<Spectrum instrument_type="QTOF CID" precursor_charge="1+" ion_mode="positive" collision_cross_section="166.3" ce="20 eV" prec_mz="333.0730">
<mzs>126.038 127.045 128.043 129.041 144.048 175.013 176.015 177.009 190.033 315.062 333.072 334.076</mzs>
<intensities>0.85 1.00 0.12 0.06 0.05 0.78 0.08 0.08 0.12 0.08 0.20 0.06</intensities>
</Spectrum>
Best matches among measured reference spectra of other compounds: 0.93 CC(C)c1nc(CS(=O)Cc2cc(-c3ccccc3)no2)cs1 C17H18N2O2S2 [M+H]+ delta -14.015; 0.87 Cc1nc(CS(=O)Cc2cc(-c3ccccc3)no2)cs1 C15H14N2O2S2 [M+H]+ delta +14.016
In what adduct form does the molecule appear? [M+H]+
Candidate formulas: C13H17O8P (-1.1 ppm), C16H16N2O2S2 (+1.2 ppm), C14H17ClO7 (-1.7 ppm), C14H5FN10 (-7.7 ppm); 96 CHNOPSFCl formulas within 10 ppm
Assigned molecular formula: C16H16N2O2S2
Annotate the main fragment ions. 315.062 C16H15N2OS2+; 190.033 C10H8NOS+; 175.013 C6H9NOS2+; 127.045 C6H9NS+; 126.038 C6H8NS+
Count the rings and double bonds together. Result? 10
Detected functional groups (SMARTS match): benzene ring; thiazole
Compound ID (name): 5-{[(2-ethyl-1,3-thiazol-4-yl)methanesulfinyl]methyl}-3-phenyl-1,2-oxazole
Structure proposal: CCc1nc(CS(=O)Cc2cc(-c3ccccc3)no2)cs1
